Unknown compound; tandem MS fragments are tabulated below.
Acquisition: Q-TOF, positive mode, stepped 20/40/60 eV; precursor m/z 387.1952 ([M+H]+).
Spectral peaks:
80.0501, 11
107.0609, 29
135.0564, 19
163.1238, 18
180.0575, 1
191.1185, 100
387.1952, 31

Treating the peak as [M+H]+ leaves a neutral of 387.1952 - 1.0073 = 386.1879 Da.
Considering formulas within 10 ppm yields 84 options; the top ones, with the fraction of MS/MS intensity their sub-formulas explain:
C16H24F2N6O3 +0.3 ppm, 100%
C21H27ClN4O +1.5 ppm, 100%
C20H27N4O2P +2.0 ppm, 100%
C19H26N6OS -2.5 ppm, 100%
C20H32Cl2N2O -3.2 ppm, 100%
Coverage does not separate C21H27ClN4O from C16H24F2N6O3; the formula is C21H27ClN4O (+1.5 ppm, RDBE 10).
How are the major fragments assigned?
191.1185 C11H15N2O+, loss of C10H13ClN2
163.1238 C10H15N2+, loss of C11H13ClN2O
107.0609 C6H7N2+, loss of C15H21ClN2O
80.0501 C5H6N+, loss of C16H22ClN3O
Substructures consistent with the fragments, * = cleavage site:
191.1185 *C(=O)c1cnn(CC(C)C)c1C1CC1
163.1238 *c1cnn(CC(C)C)c1C1CC1
107.0609 *c1cnn(*)c1C1CC1
The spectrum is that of N-[1-(4-chlorophenyl)pyrrolidin-3-yl]-5-cyclopropyl-1-(2-methylpropyl)-1H-pyrazole-4-carboxamide, C21H27ClN4O, SMILES CC(C)Cn1ncc(C(=O)NC2CCN(c3ccc(Cl)cc3)C2)c1C1CC1.
